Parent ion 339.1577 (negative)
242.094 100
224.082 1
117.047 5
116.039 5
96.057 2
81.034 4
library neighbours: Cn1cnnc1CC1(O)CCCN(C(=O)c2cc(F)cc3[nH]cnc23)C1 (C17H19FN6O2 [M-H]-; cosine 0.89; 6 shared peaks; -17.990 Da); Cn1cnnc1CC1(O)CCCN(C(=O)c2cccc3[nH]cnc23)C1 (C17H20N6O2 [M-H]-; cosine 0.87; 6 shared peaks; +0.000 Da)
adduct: [M-H]-
candidate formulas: C17H20N6O2 (+0.6 ppm), C15H33O2PS2 (-2.9 ppm), C19H29ClOS (+6.5 ppm), C25H21F (+6.6 ppm); 45 CHNOPSFCl formulas within 10 ppm
formula: C17H20N6O2
groups: amide, alcohol, benzene ring, piperidine, pyrazole
smiles: Cn1cnnc1CC1(O)CCCN(C(=O)c2cccc3[nH]ncc23)C1
instrument: Bruker timsTOF Pro 2
collision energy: 40 eV
ccs: 175.9
